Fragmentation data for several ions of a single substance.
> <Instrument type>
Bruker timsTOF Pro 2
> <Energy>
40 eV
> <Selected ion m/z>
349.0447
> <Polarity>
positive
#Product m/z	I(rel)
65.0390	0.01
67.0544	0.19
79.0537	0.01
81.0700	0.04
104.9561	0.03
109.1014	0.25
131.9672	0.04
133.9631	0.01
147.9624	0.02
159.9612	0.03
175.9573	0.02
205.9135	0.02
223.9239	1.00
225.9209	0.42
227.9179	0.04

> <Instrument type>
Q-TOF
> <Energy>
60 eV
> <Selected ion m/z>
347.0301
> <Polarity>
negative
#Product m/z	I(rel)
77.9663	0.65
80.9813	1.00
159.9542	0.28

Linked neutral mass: 348.0374 from 349.0447 as [M+H]+, 348.0374 from 347.0301 as [M-H]-
{"formula": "C13H17ClN2O3S2", "fragments": "from the [M+H]+ precursor, 223.9239 C5H3ClNO3S2+, 131.9672 C4H3ClNS+, 109.1014 C8H13+, 81.0700 C6H9+, 67.0544 C5H7+", "smiles": "NS(=O)(=O)c1sc(Cl)cc1C(=O)NCCC1=CCCCC1"}
